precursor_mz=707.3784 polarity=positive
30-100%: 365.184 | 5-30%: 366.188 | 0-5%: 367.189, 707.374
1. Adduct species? [2M+Na]+
2. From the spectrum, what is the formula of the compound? C20H26N2O3
3. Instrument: Bruker timsTOF Pro 2
4. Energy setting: 20/40/60 eV combined
5. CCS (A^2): 243.2
